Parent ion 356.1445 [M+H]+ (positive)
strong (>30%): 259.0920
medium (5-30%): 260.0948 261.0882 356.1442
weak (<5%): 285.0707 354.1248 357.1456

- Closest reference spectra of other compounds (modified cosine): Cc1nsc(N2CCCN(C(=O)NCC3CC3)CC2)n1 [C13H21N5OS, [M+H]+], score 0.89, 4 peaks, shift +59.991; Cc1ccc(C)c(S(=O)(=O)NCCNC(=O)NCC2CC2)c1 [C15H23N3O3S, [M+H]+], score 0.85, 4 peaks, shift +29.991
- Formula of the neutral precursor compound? C16H22FN3O3S
- Product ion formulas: 285.0707 C12H14FN2O3S+, 259.0920 C11H16FN2O2S+
- Structural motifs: sulfonamide, urea, benzene ring, aryl fluoride
- Elucidated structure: O=C(NC1CCC1)N1CCCN(S(=O)(=O)c2ccc(F)cc2)CC1
- Instrument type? Bruker timsTOF Pro 2
- Collision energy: 20 eV
- Collision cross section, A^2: 177.2
